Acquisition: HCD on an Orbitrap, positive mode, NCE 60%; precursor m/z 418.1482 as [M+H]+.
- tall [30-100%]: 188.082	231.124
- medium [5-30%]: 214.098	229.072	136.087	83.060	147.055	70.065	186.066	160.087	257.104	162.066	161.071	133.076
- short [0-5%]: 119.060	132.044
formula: C20H18F3N5O2
smiles: N(C(=O)N1CCN(c2ccc(-c3ccco3)nn2)CC1)c1ccc(C(F)(F)F)cc1
